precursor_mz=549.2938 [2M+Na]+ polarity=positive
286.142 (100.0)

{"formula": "C15H21NO3", "fragments": "286.142 C15H21NNaO3+", "instrument": "Bruker timsTOF Pro 2", "collision_energy": "20/40/60 eV combined", "ccs": "284.1"}
